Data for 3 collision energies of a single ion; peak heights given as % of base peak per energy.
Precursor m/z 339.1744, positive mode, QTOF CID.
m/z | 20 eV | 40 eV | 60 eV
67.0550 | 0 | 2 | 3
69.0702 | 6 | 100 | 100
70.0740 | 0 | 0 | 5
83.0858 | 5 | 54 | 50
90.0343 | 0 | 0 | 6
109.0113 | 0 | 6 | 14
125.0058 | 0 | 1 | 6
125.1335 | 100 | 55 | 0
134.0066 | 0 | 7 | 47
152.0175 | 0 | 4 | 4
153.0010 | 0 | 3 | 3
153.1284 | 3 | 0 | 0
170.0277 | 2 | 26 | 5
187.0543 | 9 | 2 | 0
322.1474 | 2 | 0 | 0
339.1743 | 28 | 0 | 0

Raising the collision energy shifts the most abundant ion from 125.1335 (C9H17+) to 69.0702 (C5H9+).
Q: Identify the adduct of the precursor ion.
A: [M+H]+
Q: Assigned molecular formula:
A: C17H26N2O3S
Q: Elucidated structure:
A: CC1CCC(C)(C(=O)NCc2ccccc2S(N)(=O)=O)C1(C)C
Q: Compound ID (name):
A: (1R,3S)-1,2,2,3-tetramethyl-N-[(2-sulfamoylphenyl)methyl]cyclopentane-1-carboxamide
